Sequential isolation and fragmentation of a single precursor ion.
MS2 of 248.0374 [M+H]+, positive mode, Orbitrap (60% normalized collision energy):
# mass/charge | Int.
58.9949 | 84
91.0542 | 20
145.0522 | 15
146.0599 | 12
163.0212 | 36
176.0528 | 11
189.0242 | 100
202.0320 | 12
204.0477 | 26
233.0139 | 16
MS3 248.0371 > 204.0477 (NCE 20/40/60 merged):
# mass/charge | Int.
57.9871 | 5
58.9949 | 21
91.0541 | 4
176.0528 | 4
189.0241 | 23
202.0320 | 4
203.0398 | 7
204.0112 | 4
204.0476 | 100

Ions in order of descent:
C12H10NO3S+ -(CO2)-> C11H10NOS+
{"formula": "C12H9NO3S", "smiles": "O=C(O)c1cnc(-c2ccc3c(c2)CCO3)s1"}
